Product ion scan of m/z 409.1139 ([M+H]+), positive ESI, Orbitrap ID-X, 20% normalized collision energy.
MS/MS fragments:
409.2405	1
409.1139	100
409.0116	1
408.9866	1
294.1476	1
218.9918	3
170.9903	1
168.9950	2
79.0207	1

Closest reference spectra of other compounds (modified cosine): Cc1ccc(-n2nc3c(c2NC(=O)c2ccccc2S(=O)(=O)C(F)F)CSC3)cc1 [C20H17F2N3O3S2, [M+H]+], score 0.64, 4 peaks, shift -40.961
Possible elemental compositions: C18H18F2N4O3S (-0.4 ppm), C14H17FN10S2 (+0.8 ppm), C13H18F6N4O2S (+2.8 ppm); 103 CHNOPSFCl formulas within 5 ppm
Neutral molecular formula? C18H18F2N4O3S
Write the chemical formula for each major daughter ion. 218.9918 C8H5F2O3S+
SMILES: O=C(c1ccccc1S(=O)(=O)C(F)F)N1CC2CN(c3cnccn3)CC2C1
